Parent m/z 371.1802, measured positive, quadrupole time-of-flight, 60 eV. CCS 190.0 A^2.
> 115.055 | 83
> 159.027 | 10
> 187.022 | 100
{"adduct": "[M+H]+", "neutral_mass": "370.1715", "candidate_formulas": "C16H29F2O5P (+2.3 ppm), C21H26N2O2S (+3.8 ppm), C23H27ClO2 (+8.0 ppm), C22H27O3P (+8.5 ppm); 73 CHNOPSFCl formulas within 10 ppm", "formula": "C21H26N2O2S", "fragments": "187.022 C11H7OS+, 159.027 C10H7S+", "name": "2-methyl-4-[1-(5-phenylthiophene-2-carbonyl)piperidin-4-yl]morpholine", "smiles": "CC1CN(C2CCN(C(=O)c3ccc(-c4ccccc4)s3)CC2)CCO1"}
